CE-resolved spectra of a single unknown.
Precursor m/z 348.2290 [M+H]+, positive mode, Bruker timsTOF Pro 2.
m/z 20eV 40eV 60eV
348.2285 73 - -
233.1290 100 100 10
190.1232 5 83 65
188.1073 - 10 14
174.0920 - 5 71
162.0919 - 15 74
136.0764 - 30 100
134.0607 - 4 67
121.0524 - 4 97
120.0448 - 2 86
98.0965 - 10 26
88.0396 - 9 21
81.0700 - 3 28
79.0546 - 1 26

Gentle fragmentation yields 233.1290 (C13H17N2O2+) as the main ion, while stronger fragmentation makes 136.0764 (C8H10NO+) the main ion.
Question: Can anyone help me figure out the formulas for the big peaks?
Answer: 233.1290 C13H17N2O2+; 190.1232 C12H16NO+; 188.1073 C12H14NO+; 174.0920 C11H12NO+; 162.0919 C10H12NO+; 136.0764 C8H10NO+; 134.0607 C8H8NO+; 121.0524 C7H7NO+
Question: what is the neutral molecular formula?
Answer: C19H29N3O3
Question: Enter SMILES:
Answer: COc1ccccc1N1CCC(NC(=O)N2CCCC(CO)C2)CC1
Question: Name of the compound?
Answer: 3-(hydroxymethyl)-N-[1-(2-methoxyphenyl)piperidin-4-yl]piperidine-1-carboxamide
